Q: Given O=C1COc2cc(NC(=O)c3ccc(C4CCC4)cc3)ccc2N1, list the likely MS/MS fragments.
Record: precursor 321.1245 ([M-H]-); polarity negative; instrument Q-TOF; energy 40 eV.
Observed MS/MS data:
strong (>30%): 251.0826 293.0942
medium (5-30%): 265.0984 278.0701 189.0308 175.0151
weak (<5%): 250.0880 279.1145 223.0877 161.0358
CCS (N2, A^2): 187.2
